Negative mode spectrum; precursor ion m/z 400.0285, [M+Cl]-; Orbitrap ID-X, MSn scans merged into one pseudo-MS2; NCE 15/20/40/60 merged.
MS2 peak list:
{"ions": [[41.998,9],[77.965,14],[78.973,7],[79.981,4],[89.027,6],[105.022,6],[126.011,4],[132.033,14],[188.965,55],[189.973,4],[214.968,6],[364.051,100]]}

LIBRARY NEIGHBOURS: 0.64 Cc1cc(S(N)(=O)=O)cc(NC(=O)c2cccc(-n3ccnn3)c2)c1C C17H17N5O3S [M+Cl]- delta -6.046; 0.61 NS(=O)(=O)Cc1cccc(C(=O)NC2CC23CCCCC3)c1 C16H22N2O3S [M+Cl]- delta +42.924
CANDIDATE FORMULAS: C14H12FN5O4S (-0.8 ppm), C9H19Cl2FN5O3P (+1.2 ppm), C16H16ClN3O3S (-2.7 ppm), C11H19ClF2NO6P (-4.3 ppm), C13H11N5O8 (-4.6 ppm); 65 CHNOPSFCl formulas within 5 ppm
FORMULA: C16H16ClN3O3S
DIAGNOSTIC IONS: 41.998 = cyanate
CLASS: Benzene and substituted derivatives / Benzenesulfonamides
SMILES: CC1Cc2ccccc2N1NC(=O)c1ccc(Cl)c(S(N)(=O)=O)c1
NAME: Indapamide
